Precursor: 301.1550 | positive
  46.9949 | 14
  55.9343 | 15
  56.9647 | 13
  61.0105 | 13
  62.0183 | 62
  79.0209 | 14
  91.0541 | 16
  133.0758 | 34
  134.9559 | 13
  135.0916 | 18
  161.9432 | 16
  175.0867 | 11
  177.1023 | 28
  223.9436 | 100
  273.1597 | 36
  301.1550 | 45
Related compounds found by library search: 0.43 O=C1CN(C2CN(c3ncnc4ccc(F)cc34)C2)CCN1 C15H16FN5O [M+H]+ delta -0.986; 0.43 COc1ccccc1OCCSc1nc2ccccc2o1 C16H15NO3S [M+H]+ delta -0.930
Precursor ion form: [M+H-H2O]+
exact_mass_neutral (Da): 318.1580
Formula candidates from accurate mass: C8H24FN6O4P (+0.7 ppm), C17H22N2O4 (+1.0 ppm), C12H23ClN6O2 (+3.7 ppm); 17 CHNOPSFCl formulas within 5 ppm
Candidate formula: C17H22N2O4
Which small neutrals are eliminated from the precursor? CO (carbon monoxide) to 273.1597
Structure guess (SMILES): CC(=O)N1CCc2cc(NC(=O)CC(C)(C)CC(=O)O)ccc21
Chemical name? 5-[(1-acetyl-2,3-dihydro-1H-indol-5-yl)amino]-3,3-dimethyl-5-oxopentanoic acid
Which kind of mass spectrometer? Orbitrap ID-X, MSn scans merged into one pseudo-MS2
CE: merged NCE 20/30/40/60
